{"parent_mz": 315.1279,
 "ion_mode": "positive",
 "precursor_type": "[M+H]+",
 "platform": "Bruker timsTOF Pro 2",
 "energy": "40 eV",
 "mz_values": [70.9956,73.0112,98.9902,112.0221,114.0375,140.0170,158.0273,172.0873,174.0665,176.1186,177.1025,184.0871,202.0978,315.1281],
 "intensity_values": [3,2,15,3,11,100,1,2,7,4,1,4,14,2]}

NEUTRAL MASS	314.1201
PRECURSOR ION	C16H19N4OS+
FRAGMENTS	202.0978 C11H12N3O+; 176.1186 C10H14N3+; 174.0665 C9H8N3O+; 140.0170 C6H6NOS+; 114.0375 C5H8NS+
FORMULA	C16H18N4OS
RDBE	10
GROUPS	amide, benzene ring, imidazole, thiazole
SMILES	CCn1c(NC(=O)c2nc(C)sc2C)nc2cc(C)ccc21
NAME	N-(1-ethyl-5-methyl-1H-1,3-benzodiazol-2-yl)-2,5-dimethyl-1,3-thiazole-4-carboxamide
